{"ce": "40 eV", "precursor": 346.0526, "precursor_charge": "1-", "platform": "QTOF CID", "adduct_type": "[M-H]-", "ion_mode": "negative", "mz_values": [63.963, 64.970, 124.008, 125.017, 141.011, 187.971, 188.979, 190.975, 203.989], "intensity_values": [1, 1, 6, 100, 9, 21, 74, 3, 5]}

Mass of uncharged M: 347.0594
What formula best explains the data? C14H18ClNO5S
Give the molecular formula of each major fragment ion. 203.989 C7H7ClNO2S-, 188.979 C7H6ClO2S-, 187.971 C7H5ClO2S-, 125.017 C7H6Cl-
Calculate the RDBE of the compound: 6
SMILES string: COCC1(C(=O)O)CCCN1S(=O)(=O)c1ccc(Cl)c(C)c1
